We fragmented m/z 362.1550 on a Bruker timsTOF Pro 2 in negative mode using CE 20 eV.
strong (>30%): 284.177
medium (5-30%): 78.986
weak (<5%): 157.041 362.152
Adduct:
[M-H]-
Possible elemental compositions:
C18H25N3O3S (+1.7 ppm), C17H27ClFNO4 (+2.8 ppm), C10H24ClF2N7O3 (+7.0 ppm), C13H23F2N7OS (-8.3 ppm), C23H25NOS (-9.4 ppm); 65 CHNOPSFCl formulas within 10 ppm
Suggest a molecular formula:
C18H25N3O3S
PRECURSOR_FORMULA:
C18H24N3O3S-
Major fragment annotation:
284.177 C17H22N3O-, 78.986 CH3O2S-
Which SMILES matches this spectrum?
CS(=O)(=O)N(CC(=O)NC1CCCCCCC1)c1cccc(C#N)c1
Compound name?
2-[N-(3-cyanophenyl)methanesulfonamido]-N-cyclooctylacetamide
